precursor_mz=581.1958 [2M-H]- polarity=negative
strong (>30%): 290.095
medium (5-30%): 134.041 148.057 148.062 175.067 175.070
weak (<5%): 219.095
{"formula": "C14H14FN3O3", "fragments": "290.095 C14H13FN3O3-, 175.067 C10H8FN2-", "smiles": "Cc1cc(F)ccc1-n1ccc(C(=O)N(C)CC(=O)O)n1", "instrument": "Bruker timsTOF Pro 2", "collision_energy": "40 eV", "ccs": "222.5"}
